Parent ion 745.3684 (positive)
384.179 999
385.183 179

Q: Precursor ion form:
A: [2M+Na]+
Q: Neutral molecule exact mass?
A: 361.1889
Q: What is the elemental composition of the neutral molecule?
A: C20H27NO5
Q: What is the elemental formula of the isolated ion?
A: C40H54N2NaO10+
Q: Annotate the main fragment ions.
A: 384.179 C20H27NNaO5+
Q: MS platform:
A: Bruker timsTOF Pro 2
Q: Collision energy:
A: stepped 20/40/60 eV
Q: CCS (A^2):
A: 260.1
